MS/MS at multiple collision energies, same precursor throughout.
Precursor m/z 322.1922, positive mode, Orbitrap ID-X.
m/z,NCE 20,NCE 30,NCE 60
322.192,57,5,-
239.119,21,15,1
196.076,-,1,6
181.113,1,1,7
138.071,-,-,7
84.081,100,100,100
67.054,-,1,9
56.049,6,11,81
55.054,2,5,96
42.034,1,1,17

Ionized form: [M+H]+. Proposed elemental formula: C17H24FN3O2. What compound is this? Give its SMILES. O=C(COC1CCNCC1)N1CCN(c2ccc(F)cc2)CC1.
